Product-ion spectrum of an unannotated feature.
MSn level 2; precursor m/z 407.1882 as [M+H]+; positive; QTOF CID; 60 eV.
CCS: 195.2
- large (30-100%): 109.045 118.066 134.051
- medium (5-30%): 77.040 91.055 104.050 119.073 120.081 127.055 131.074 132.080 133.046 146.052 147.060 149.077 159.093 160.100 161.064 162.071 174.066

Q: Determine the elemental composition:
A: C23H23FN4O2
Q: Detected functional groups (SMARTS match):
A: amide, aniline nitrogen, benzene ring, piperazine, aryl fluoride
Q: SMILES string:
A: Cc1ccc(F)cc1C1(c2noc(C(=O)N3CCN(c4ccccc4)CC3)n2)CC1
